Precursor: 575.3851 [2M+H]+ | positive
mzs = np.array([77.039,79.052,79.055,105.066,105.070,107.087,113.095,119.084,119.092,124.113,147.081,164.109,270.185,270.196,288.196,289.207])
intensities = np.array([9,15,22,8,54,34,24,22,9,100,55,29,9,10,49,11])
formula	C18H25NO2
diagnostic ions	77.039 = phenyl
smiles	Cc1ccc(CCC(=O)N2CCC(O)C23CCCC3)cc1
instrument	Bruker timsTOF Pro 2
collision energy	60 eV
ccs	240.9
